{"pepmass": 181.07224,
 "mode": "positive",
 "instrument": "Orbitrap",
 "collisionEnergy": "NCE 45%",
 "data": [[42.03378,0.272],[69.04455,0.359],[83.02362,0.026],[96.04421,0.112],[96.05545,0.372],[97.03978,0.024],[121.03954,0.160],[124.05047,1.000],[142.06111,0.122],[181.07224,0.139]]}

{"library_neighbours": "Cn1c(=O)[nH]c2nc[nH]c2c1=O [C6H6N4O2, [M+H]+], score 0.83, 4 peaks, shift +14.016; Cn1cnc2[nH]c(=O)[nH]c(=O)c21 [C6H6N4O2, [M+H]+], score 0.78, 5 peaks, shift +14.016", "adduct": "[M+H]+", "neutral_mass": "180.0647", "candidate_formulas": "C7H8N4O2 (+1.3 ppm), C7H16OS2 (+3.9 ppm)", "formula": "C7H8N4O2", "class": "Imidazopyrimidines / Purines and purine derivatives", "name": "theophylline", "smiles": "Cn1c(=O)c2[nH]cnc2n(C)c1=O"}
